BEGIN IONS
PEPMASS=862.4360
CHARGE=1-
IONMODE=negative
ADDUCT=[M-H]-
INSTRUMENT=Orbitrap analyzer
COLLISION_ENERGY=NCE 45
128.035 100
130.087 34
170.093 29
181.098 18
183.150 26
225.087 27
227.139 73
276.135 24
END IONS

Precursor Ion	C44H60N7O11-
Formula	C44H61N7O11
Smiles	CCC(C)C(NC(=O)C1CCCN1C(=O)C(CCC(=O)O)NC(=O)C(NC(=O)C(Cc1ccccc1)NC(=O)C1CCCN1C(=O)C(N)Cc1ccc(O)cc1)C(C)C)C(=O)O
Name	H-Tyr-Pro-Phe-Val-Glu-Pro-Ile-OH
